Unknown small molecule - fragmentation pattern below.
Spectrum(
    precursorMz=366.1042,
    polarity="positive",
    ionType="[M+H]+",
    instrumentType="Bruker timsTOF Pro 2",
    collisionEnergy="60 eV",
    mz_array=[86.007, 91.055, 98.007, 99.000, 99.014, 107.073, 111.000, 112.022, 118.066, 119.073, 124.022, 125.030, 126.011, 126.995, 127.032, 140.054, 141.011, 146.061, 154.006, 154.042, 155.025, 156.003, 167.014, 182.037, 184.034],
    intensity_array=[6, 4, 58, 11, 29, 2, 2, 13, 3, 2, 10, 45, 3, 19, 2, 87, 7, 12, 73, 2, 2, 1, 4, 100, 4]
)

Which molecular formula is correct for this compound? C17H20ClN3O2S. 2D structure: CCC(C)(NC(=O)CN1CCOc2ccc(Cl)cc21)c1nccs1.
